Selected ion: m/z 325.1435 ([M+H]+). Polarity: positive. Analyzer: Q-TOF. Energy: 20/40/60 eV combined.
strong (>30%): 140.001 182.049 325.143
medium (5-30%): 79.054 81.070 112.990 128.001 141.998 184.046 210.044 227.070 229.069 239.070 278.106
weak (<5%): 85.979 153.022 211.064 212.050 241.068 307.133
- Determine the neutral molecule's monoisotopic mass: 324.1353
- Ion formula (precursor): C15H22ClN4O2+
- Fragment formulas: 278.106 C14H17ClN3O+; 239.070 C10H12ClN4O+; 227.070 C9H12ClN4O+; 182.049 C8H9ClN3+; 140.001 C5H3ClN3+; 112.990 C4H2ClN2+; 81.070 C6H9+; 79.054 C6H7+
- Identify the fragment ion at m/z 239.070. C10H12ClN4O+
- Assign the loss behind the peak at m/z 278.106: CH5NO
- Neutral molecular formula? C15H21ClN4O2
- Equivalents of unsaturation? 7
- Annotated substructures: amide, aniline nitrogen, pyrrolidine, pyrimidine, aryl chloride
- Annotation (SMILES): O=C(NCCC1CCCO1)c1nc(N2CCCC2)ncc1Cl
